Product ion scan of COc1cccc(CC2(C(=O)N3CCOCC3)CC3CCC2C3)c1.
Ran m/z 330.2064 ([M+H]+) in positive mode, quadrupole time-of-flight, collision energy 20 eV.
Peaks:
strong (>30%): 215.1438 [C15H19O+]
medium (5-30%): 121.0652 [C8H9O+] 243.1385 [C16H19O2+] 330.2068 [C20H28NO3+]
weak (<5%): 88.0757 [C4H10NO+]
CCS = 174.4
